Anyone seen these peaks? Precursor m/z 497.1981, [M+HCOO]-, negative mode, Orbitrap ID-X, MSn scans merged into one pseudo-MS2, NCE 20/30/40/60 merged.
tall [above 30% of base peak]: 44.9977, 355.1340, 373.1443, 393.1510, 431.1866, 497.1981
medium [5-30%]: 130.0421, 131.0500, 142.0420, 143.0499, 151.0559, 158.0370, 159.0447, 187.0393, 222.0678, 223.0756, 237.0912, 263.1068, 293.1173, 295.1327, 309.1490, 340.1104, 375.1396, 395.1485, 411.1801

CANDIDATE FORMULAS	C15H36Cl2FN6O2P (+0.1 ppm), C14H28F4N6O6 (-1.7 ppm), C24H30F2O6 (-2.5 ppm), C18H29ClN10S (+2.9 ppm); 99 CHNOPSFCl formulas within 5 ppm
FORMULA	C24H30F2O6
PRECURSOR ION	C25H31F2O8-
FRAGMENTS	431.1866 C24H28FO6-, 395.1485 C23H23O6-, 130.0421 C9H6O-
CLASS	Lipids and lipid-like molecules > Steroids and steroid derivatives > Hydroxysteroids
SMILES	CC1(C)OC2CC3C4CC(F)C5=CC(=O)C=CC5(C)C4(F)C(O)CC3(C)C2(C(=O)CO)O1
NAME	Fluocinolone acetonide
